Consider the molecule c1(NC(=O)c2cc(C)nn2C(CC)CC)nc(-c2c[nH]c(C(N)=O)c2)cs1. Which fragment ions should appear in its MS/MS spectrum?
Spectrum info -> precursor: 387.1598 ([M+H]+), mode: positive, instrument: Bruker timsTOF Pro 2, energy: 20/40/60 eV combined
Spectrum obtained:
109.0402 100 C5H5N2O+
164.0284 8 C7H6N3S+
192.0234 43 C8H6N3OS+
282.0452 7 C13H8N5OS+
300.0559 71 C13H10N5O2S+
317.0824 37 C13H13N6O2S+
370.1341 15 C18H20N5O2S+
387.1609 30 C18H23N6O2S+
Ion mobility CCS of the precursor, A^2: 203.6
